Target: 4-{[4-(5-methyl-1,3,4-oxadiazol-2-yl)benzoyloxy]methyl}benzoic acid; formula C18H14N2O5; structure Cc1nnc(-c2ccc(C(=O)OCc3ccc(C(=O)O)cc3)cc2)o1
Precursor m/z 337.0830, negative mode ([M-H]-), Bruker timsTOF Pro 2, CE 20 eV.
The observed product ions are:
159.056:118 203.046:999 293.095:62 337.084:451
CCS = 199.3
